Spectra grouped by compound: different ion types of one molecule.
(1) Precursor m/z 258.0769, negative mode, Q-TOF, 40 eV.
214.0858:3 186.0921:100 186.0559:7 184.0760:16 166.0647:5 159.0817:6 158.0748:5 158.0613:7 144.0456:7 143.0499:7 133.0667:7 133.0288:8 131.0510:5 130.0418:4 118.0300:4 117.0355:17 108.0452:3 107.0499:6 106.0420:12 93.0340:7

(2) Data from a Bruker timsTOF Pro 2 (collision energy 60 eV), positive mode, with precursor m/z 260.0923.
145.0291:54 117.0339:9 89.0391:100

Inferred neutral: 259.0842 from 258.0769 as [M-H]-, 259.0850 from 260.0923 as [M+H]+
Formula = C14H13NO4
Fragments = from the [M-H]- precursor, 186.0921 C12H12NO-; 186.0559 C11H8NO2-; 184.0760 C12H10NO-; 158.0613 C10H8NO-; 117.0355 C8H5O-
Smiles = C1CC(C(=O)O)N(C(=O)c2coc3ccccc23)C1
Name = (2R)-1-(1-benzofuran-3-carbonyl)pyrrolidine-2-carboxylic acid
